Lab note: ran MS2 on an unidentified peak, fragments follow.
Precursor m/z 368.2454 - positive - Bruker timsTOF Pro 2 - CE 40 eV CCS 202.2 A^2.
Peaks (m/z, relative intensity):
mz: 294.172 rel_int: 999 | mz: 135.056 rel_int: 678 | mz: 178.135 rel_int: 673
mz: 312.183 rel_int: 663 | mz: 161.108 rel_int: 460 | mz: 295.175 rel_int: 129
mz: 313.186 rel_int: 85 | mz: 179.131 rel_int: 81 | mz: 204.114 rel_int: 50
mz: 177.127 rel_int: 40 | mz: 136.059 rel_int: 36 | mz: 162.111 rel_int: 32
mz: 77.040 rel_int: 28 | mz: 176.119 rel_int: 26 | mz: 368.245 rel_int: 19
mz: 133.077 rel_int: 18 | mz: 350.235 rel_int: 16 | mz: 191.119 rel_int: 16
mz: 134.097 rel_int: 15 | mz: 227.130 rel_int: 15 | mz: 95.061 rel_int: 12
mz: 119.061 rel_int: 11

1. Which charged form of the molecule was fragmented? [M+H]+
2. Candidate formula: C21H29N5O
3. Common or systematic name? 1-tert-butyl-5-cyclopropyl-N-[5-(piperidin-1-yl)pyridin-2-yl]-1H-pyrazole-3-carboxamide
4. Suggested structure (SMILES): CC(C)(C)n1nc(C(=O)Nc2ccc(N3CCCCC3)cn2)cc1C1CC1
